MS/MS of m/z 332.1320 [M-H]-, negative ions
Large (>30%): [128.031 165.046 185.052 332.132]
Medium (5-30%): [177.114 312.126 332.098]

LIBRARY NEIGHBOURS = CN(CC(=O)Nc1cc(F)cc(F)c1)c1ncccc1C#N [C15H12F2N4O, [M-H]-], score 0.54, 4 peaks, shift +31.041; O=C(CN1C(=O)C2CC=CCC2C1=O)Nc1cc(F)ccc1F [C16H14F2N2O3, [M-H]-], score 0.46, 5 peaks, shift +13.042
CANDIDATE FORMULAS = C10H19N7O6 (-1.2 ppm), C16H17F2N5O (-2.5 ppm), C11H23N7OS2 (-3.8 ppm), C9H22F2N5O4P (+4.6 ppm); 24 CHNOPSFCl formulas within 5 ppm
FORMULA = C16H17F2N5O
FRAGMENTS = 312.126 C16H15FN5O-; 177.114 C9H13N4-; 128.031 C6H4F2N-
SMILES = Cc1ccc(N2CC(N(C)C(=O)Nc3c(F)cccc3F)C2)nn1
INSTRUMENT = Orbitrap ID-X
COLLISION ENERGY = NCE 20%
